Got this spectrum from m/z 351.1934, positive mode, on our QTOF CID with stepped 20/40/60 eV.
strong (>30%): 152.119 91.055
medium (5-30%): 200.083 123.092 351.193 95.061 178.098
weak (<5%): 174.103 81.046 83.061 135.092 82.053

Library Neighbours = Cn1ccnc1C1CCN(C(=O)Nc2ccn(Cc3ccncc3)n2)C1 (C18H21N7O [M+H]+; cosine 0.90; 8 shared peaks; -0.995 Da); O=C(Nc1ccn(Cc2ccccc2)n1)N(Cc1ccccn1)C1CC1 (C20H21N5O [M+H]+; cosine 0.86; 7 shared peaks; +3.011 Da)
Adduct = [M+H]+
Candidate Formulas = C19H22N6O (+1.8 ppm), C14H22F4N6 (+5.5 ppm), C15H28ClFN4O2 (-6.7 ppm), C16H26N6OS (-7.9 ppm), C13H26F4N2O4 (+9.3 ppm); 43 CHNOPSFCl formulas within 10 ppm
Formula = C19H22N6O
Fragments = 200.083 C11H10N3O+, 178.098 C9H12N3O+, 152.119 C8H14N3+, 123.092 C7H11N2+, 95.061 C5H7N2+, 91.055 C7H7+
Smiles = O=C(Nc1ccn(Cc2ccccc2)n1)N1CCCC(c2ncc[nH]2)C1
Name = N-(1-benzyl-1H-pyrazol-3-yl)-3-(1H-imidazol-2-yl)piperidine-1-carboxamide
